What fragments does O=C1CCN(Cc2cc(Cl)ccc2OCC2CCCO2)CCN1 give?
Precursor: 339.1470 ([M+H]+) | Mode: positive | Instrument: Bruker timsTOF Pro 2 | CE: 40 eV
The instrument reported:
strong (>30%): 181.0423 155.0265 153.0473 146.0731
medium (5-30%): 179.0270 145.0650 141.0109 139.0317 131.0500 125.0157 117.0702 115.0550
weak (<5%): 163.0320 143.0265
